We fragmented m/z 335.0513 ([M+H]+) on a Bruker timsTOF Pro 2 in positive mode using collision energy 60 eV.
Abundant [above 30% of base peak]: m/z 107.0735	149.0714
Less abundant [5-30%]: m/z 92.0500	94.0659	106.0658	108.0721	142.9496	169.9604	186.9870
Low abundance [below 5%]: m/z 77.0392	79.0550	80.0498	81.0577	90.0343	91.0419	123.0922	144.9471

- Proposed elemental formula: C14H15BrN4O
- Identify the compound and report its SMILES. Cc1cncc(CNC(=O)Nc2ccc(Br)c(C)n2)c1
